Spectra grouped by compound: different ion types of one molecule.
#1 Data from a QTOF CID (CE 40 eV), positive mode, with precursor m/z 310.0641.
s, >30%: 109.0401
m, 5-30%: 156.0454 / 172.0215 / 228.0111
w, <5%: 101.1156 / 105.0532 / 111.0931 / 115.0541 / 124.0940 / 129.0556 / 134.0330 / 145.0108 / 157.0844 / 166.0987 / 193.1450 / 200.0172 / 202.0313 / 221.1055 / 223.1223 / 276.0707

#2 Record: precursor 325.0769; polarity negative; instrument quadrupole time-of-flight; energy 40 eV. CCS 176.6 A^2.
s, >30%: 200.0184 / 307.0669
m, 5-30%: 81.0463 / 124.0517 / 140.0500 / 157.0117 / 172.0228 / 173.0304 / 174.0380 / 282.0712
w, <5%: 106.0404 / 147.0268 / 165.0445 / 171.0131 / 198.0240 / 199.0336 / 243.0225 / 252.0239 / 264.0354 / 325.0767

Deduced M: 326.0834 from 310.0641 as [M+H-NH3]+, 326.0842 from 325.0769 as [M-H]-.
FORMULA	C16H14N4O2S
FRAGMENTS	from the [M-H]- precursor, 307.0669 C16H11N4OS-, 282.0712 C15H12N3OS-, 200.0184 C11H6NOS-, 174.0380 C10H8NS-, 173.0304 C10H7NS-
NAME	N-(3-carbamoyl-5-phenylthiophen-2-yl)-1-methyl-1H-pyrazole-5-carboxamide
SMILES	Cn1nccc1C(=O)Nc1sc(-c2ccccc2)cc1C(N)=O
